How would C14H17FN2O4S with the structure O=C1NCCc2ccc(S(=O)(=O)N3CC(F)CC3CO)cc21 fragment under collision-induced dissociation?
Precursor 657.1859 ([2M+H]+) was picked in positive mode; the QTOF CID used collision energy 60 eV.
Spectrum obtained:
'80.0507','18' '102.0711','13' [C5H9FN+]
'118.0661','6' [C5H9FNO+] '146.0607','100'
'210.0233','34'
CCS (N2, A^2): 238.1
